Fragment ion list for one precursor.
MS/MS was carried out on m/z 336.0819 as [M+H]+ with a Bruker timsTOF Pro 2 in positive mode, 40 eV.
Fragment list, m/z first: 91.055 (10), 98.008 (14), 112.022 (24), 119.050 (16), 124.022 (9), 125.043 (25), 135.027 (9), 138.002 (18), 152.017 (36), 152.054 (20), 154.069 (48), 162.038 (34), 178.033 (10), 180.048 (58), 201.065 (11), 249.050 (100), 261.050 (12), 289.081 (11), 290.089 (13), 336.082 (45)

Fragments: 290.089 C15H15FN2OS+; 289.081 C15H14FN2OS+; 261.050 C13H10FN2OS+; 249.050 C12H10FN2OS+; 178.033 C9H8NOS+
Neutral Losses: NO2 (a nitro radical) to 290.089
Formula: C15H14FN3O3S
Groups: amide; nitro; benzene ring; thiazole; aryl fluoride
Smiles: O=C(Nc1cc([N+](=O)[O-])ccc1F)c1scnc1C1CCCC1
